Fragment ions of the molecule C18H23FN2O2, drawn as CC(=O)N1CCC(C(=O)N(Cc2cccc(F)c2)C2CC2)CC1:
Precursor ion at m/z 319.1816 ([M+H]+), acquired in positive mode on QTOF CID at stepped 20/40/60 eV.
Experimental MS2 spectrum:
strong (>30%): 319.1824 112.0762 109.0451 84.0808
medium (5-30%): 167.1116 166.1032 154.0870 126.0918 94.0654
